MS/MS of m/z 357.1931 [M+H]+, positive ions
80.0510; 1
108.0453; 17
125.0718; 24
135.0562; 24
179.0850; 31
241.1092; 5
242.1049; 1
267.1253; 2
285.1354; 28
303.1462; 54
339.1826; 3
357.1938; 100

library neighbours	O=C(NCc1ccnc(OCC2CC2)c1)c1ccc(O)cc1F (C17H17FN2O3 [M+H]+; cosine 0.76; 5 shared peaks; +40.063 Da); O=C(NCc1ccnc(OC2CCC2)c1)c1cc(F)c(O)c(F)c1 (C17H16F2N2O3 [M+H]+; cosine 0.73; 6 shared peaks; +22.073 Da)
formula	C19H24N4O3
fragments	303.1462 C15H19N4O3+, 285.1354 C15H17N4O2+, 135.0562 C7H7N2O+
smiles	c12[nH]nc(C(=O)NCc3cc(OC4CCC4)ccn3)c1CC(C)OC2C
name	rac-(5R,7S)-N-[(4-cyclobutoxypyridin-2-yl)methyl]-5,7-dimethyl-1H,4H,5H,7H-pyrano[3,4-c]pyrazole-3-carboxamide
instrument	Bruker timsTOF Pro 2
collision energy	stepped 20/40/60 eV
ccs	196.6
